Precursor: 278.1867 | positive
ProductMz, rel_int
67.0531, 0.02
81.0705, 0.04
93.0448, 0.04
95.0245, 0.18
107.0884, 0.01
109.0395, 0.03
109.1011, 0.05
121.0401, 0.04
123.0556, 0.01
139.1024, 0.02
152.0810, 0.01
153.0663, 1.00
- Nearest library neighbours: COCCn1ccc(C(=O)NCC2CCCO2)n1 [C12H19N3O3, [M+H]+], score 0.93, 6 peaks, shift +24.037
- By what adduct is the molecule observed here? [M+H-H2O]+
- Which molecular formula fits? C15H25N3O3
- Formula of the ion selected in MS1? C15H24N3O2+
- Which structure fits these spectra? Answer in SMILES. COCCn1ccc(C(=O)NCC2(O)CCCCCC2)n1
- MS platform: Bruker timsTOF Pro 2
- Collision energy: 40 eV
- CCS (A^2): 175.4
